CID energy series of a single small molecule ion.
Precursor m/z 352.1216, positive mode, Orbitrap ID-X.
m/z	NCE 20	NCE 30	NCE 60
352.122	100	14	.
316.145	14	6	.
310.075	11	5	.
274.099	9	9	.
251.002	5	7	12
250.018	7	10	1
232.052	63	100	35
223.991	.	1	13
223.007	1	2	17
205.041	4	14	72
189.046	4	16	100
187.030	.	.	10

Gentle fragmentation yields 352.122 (C17H20ClFN3O2+) as the main ion, while stronger fragmentation makes 189.046 (C10H6FN2O+) the main ion.
How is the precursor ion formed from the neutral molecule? [M+H]+
Which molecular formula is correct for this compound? C17H19ClFN3O2
Propose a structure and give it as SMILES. CC(C)N(C(=O)c1cc(F)ccc1Oc1cncnc1Cl)C(C)C
